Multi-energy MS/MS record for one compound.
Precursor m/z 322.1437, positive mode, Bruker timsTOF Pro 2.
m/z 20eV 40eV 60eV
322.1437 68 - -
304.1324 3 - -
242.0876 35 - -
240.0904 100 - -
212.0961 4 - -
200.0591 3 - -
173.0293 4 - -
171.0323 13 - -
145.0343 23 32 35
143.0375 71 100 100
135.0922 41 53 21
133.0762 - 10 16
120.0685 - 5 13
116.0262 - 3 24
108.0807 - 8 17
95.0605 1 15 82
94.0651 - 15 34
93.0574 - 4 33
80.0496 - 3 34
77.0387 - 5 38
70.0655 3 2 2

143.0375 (C6H8ClN2+) becomes the base peak at high energy, while 240.0904 (C11H15ClN3O+) holds that role at low energy.
1. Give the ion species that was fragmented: [M+H]+
2. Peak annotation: 240.0904 C11H15ClN3O+, 171.0323 C7H8ClN2O+, 143.0375 C6H8ClN2+, 135.0922 C8H11N2+, 133.0762 C8H9N2+, 120.0685 C7H8N2+, 108.0807 C7H10N+, 95.0605 C5H7N2+
3. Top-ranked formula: C15H20ClN5O
4. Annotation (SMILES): c1(C2CCCN2C(=O)Cn2nc(C)c(Cl)c2C)cnn(C)c1
